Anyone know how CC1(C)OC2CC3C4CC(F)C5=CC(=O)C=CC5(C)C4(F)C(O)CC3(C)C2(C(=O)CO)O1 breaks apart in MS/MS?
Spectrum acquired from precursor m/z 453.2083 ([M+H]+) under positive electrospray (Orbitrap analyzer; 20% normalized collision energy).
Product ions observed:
[(119.0852 100) (121.0645 91) (135.0802 29) (223.1120 29) (253.1221 49) (291.1382 29) (337.1435 51)]
